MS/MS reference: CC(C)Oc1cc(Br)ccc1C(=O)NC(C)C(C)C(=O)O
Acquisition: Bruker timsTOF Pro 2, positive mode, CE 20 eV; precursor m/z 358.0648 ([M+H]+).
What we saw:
m/z 118.0865 intensité 228 C5H12NO2+
m/z 198.9396 intensité 490 C7H4BrO2+
m/z 240.9867 intensité 999 C10H10BrO2+
m/z 241.9840 intensité 361 C9H9BrNO2+
m/z 298.0085 intensité 791 C12H13BrNO3+
m/z 316.0183 intensité 337 C12H15BrNO4+
m/z 340.0527 intensité 84 C15H19BrNO3+
m/z 358.0678 intensité 124 C15H21BrNO4+
